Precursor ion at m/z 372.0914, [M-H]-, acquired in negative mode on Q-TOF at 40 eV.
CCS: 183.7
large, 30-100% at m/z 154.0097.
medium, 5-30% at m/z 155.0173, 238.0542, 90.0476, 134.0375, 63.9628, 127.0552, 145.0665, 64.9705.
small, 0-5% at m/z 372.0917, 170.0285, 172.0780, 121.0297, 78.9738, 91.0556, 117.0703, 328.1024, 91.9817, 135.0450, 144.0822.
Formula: C19H19NO5S
Smiles: O=C(O)c1cccc(CS(=O)(=O)N2CCC3(C2)OCc2ccccc23)c1
